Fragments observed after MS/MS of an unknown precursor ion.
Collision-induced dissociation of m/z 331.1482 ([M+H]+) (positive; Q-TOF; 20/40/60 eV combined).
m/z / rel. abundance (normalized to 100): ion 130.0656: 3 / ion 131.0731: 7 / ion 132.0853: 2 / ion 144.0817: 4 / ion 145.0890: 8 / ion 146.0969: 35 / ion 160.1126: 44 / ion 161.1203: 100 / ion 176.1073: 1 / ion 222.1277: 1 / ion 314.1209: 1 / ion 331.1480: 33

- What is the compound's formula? C18H22N2O2S
- Structure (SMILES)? Cc1cc(C)c2c(c1)N(Cc1ccccc1S(N)(=O)=O)CCC2
